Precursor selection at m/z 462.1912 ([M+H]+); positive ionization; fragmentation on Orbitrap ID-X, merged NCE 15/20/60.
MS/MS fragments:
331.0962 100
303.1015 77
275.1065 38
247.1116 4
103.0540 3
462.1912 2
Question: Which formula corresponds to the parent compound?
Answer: C27H27NO6
Question: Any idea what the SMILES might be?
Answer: Cc1oc2cc3oc(=O)c(CC(=O)NC(CC(C)C)C(=O)O)c(C)c3cc2c1-c1ccccc1
Question: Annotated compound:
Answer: EiM07-29288
